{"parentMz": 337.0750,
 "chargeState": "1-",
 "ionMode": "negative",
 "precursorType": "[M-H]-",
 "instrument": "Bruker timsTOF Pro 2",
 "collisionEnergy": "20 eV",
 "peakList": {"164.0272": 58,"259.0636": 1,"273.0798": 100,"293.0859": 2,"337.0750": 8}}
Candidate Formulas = C14H18ClF3N2S (-2.5 ppm), C11H21F3O4S2 (-3.1 ppm), C16H16ClFN2O3 (-3.2 ppm); 101 CHNOPSFCl formulas within 10 ppm
Formula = C16H16ClFN2O3
Smiles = n1(C)c(C(=O)N2CCC(CF)(C(=O)O)C2)c(Cl)c2ccccc21
